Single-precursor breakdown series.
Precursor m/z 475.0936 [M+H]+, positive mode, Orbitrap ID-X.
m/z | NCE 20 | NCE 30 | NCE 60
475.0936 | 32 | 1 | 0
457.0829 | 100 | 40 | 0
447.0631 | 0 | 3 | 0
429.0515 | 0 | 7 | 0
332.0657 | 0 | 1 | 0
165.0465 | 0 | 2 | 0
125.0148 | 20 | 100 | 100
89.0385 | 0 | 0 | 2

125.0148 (C7H6Cl+) becomes the base peak at high energy, while 457.0829 (C22H19Cl2N4O3+) holds that role at low energy.
Q: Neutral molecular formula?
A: C22H20Cl2N4O4
Q: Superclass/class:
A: Purines and purine derivatives
Q: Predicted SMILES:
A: n1c(Oc2cccc(Cl)c2)n(Cc2ccc(Cl)cc2)c2c(=O)n(CCCO)c(=O)n(C)c12
